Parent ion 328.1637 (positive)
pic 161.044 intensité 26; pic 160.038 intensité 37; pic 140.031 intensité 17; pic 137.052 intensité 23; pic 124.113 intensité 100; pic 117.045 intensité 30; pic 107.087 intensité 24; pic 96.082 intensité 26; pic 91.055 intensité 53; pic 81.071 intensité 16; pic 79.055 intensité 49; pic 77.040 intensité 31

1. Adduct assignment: [M+H]+
2. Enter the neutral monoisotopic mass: 327.1558
3. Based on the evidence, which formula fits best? C16H20F3N3O
4. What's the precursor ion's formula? C16H21F3N3O+
5. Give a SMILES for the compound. NC1CC12CCC(NC(=O)Cc1cnccc1C(F)(F)F)CC2
6. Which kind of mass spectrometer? Bruker timsTOF Pro 2
7. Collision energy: 60 eV
8. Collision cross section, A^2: 206.4
